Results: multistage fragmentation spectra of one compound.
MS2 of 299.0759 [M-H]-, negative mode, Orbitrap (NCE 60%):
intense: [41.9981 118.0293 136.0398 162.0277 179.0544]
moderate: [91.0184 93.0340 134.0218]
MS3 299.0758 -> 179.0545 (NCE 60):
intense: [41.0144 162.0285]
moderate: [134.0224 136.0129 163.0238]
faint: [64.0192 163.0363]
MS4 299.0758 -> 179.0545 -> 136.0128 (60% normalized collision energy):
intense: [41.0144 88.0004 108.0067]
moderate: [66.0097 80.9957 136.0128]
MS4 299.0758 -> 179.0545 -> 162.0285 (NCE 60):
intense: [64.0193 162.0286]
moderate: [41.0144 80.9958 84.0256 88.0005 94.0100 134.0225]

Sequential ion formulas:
C12H10F3N4O2- -(C7H4O2)-> C5H6F3N4- -(C2H5N)-> C3HF3N3-
C12H10F3N4O2- -(C7H4O2)-> C5H6F3N4- -(H3N)-> C5H3F3N3-
Formula	C12H11F3N4O2
Smiles	CC(NC(=O)c1ccccc1O)c1nc(C(F)(F)F)n[nH]1
